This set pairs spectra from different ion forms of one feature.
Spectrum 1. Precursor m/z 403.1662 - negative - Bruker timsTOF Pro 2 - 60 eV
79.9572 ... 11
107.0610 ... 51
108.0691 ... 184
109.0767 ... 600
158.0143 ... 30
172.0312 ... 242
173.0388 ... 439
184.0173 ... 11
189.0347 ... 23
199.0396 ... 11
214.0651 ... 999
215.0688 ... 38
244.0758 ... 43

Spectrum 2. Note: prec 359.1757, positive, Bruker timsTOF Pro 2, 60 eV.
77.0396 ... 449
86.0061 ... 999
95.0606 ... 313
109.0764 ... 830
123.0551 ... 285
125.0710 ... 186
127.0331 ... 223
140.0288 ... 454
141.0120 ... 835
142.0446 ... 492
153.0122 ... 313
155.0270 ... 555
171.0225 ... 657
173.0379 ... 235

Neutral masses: 358.1680 from 403.1662 as [M+HCOO]-, 358.1684 from 359.1757 as [M+H]+.
1. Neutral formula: C15H26N4O4S
2. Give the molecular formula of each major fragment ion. from the [M+HCOO]- precursor, 214.0651 C8H12N3O2S-; 173.0388 C6H9N2O2S-; 172.0312 C6H8N2O2S-; 109.0767 C6H9N2-; 108.0691 C6H8N2-
3. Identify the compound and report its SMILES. CCC(C)NC(=O)Cn1nc(C)c(S(=O)(=O)N2CCOCC2)c1C
4. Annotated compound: N-(butan-2-yl)-2-[3,5-dimethyl-4-(morpholine-4-sulfonyl)-1H-pyrazol-1-yl]acetamide
